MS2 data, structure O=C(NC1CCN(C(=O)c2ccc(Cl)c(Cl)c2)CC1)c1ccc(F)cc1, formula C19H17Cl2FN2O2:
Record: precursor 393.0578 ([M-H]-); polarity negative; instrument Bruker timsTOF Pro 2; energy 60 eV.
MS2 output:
+++ [> 30 %] at m/z 95.0302 [C6H4F-].
++ [5–30 %] at m/z 149.0292 / 164.0510 / 187.9675 [C7H4Cl2NO-].
+ [≤ 5 %] at m/z 137.0391 / 137.0420 [C8H6FO-] / 164.0535 [C9H7FNO-].
CCS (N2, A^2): 197.5
